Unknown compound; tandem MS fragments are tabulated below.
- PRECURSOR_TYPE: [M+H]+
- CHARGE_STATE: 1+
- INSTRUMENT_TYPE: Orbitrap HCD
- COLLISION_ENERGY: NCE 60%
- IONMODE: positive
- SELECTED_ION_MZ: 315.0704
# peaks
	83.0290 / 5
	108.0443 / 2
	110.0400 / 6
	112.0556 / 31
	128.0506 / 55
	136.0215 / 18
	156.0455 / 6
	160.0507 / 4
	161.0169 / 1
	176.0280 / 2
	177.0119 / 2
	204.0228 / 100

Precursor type [M+H]+; M(neutral) = 315.0704 - 1.0073 = 314.0631 Da.
My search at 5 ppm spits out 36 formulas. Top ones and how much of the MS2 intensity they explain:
C14H13ClF2N2O2 -0.8 ppm, 91%
C15H11FN4OS -2.0 ppm, 100%
C9H10F4N4O4 -2.2 ppm, 91%
Formula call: C15H11FN4OS | -2.0 ppm | RDBE 12
Main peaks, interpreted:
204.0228 C9H6N3OS+, loss of C6H6FN
112.0556 C6H7FN+, loss of C9H5N3OS
110.0400 C6H5FN+, loss of C9H7N3OS
Interpreted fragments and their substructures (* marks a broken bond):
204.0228 *C(=O)Nc1nc(-c2ccccn2)cs1
112.0556 *c1ncc(C)cc1F
110.0400 *c1ncc(C)cc1F
ID: Cc1cnc(C(=O)Nc2nc(-c3ccccn3)cs2)c(F)c1  FORMULA: C15H11FN4OS
